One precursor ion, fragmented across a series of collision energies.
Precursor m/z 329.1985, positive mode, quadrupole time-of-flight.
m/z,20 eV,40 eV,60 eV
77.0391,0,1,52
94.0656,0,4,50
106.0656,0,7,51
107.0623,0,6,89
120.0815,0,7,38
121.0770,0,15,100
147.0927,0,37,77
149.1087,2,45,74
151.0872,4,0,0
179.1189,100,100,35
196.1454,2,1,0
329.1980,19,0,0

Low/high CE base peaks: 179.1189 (C10H15N2O+) / 121.0770 (C7H9N2+).
Which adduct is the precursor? [M+H]+. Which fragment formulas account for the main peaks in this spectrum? 179.1189 C10H15N2O+; 149.1087 C9H13N2+; 147.0927 C9H11N2+; 121.0770 C7H9N2+; 120.0815 C8H10N+; 107.0623 C6H7N2+; 106.0656 C7H8N+; 94.0656 C6H8N+. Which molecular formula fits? C18H24N4O2. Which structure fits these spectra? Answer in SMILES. COCCn1ncc2c1C(NC(=O)c1[nH]ccc1C1CC1)CCC2. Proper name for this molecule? 3-cyclopropyl-N-[1-(2-methoxyethyl)-4,5,6,7-tetrahydro-1H-indazol-7-yl]-1H-pyrrole-2-carboxamide.
